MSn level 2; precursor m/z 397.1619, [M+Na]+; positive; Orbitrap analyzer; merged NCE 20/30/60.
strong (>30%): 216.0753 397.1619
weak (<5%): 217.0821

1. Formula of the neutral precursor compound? C21H26O6
2. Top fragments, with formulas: 217.0821 C11H14NaO3+, 216.0753 C11H13NaO3+
3. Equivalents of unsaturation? 9
4. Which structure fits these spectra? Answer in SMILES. C=CCc1cc(OC)c(OC(C)C(O)c2ccc(O)c(OC)c2)c(OC)c1
5. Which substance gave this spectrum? Myrislignan
6. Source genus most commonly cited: Myristica
